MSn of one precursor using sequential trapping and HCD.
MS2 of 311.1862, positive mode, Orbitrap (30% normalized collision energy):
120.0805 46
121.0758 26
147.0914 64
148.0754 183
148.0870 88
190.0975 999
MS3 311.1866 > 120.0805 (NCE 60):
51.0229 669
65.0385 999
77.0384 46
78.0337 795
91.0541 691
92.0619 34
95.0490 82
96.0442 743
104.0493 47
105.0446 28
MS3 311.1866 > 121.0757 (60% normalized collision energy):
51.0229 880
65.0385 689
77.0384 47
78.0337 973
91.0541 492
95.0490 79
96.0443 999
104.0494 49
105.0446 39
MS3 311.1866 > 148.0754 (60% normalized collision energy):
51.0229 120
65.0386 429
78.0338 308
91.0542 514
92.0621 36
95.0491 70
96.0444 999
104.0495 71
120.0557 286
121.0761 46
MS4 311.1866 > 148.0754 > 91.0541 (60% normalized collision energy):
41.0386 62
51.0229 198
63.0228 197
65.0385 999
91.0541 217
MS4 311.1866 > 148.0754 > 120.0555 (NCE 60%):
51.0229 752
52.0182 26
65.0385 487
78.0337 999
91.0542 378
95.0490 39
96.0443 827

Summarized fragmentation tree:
C18H23N4O+ -(C10H13N3O)-> C8H10N+
C18H23N4O+ -(C11H14N2O)-> C7H9N2+
C18H23N4O+ -(C9H13N3)-> C9H10NO+ -(C2H3NO)-> C7H7+
ADDUCT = [M+H]+
FORMULA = C18H22N4O
SMILES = Cc1ccc(N(C)C(=O)N2CCN(c3ccccn3)CC2)cc1
NAME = N-methyl-N-(4-methylphenyl)-4-(pyridin-2-yl)piperazine-1-carboxamide
